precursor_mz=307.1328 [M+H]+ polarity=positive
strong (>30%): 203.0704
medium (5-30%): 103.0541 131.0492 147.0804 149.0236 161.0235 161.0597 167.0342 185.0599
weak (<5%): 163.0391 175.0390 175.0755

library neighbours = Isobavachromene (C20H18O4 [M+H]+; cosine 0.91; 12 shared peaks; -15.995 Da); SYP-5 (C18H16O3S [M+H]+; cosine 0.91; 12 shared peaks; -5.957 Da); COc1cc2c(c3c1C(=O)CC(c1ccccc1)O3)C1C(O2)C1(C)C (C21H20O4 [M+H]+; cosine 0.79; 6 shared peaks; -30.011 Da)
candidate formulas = C20H18O3 (-0.2 ppm), C7H21Cl2FN8 (+1.6 ppm), C14H19N4O2P (+3.1 ppm); 22 CHNOPSFCl formulas within 5 ppm
formula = C20H18O3
rdbe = 12
class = Phenylpropanoids and polyketides > Linear 1,3-diarylpropanoids > Chalcones and dihydrochalcones
np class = Shikimates and Phenylpropanoids; Flavonoids
smiles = CC1(C)C=Cc2c(ccc(C(=O)C=Cc3ccccc3)c2O)O1
name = lonchocarpin
instrument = Orbitrap ID-X
collision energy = NCE 45%
